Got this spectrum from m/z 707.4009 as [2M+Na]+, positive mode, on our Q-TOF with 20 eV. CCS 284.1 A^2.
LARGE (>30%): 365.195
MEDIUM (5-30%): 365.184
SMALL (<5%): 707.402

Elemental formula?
C19H26N4O2
Give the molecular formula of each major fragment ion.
365.195 C19H26N4NaO2+
